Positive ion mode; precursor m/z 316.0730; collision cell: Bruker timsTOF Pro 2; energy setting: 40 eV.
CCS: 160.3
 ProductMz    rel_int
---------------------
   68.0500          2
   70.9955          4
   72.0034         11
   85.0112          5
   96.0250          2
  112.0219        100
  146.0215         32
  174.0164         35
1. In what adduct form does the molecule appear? [M+H]+
2. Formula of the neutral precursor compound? C13H12F3N3OS
3. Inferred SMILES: CN(Cc1nc(C)cs1)C(=O)c1cccnc1C(F)(F)F
